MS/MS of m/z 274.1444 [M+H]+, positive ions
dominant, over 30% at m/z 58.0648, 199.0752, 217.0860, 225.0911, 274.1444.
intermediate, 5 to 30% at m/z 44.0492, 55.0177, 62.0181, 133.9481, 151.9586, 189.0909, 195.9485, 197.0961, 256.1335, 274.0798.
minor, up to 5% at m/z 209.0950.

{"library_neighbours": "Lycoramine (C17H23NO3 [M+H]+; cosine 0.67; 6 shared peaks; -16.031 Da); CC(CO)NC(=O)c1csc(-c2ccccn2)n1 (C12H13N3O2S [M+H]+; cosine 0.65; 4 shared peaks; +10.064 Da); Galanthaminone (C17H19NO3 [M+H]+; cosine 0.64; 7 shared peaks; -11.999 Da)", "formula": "C16H19NO3", "fragments": "225.0911 C15H13O2+; 217.0860 C13H13O3+; 199.0752 C13H11O2+", "rdbe": "8", "class": "Alkaloids and derivatives > Amaryllidaceae alkaloids", "np_class": "Alkaloids / Tyrosine alkaloids / Amarylidaceae alkaloids", "smiles": "CN1CCC23C=CC(O)CC2Oc2c(O)ccc(c23)C1", "name": "Sanguinine", "reported_from": "Lycoris sanguinea, Lycoris squamigera, Lycoris incarnata, among others", "instrument": "Orbitrap ID-X", "collision_energy": "NCE 30"}
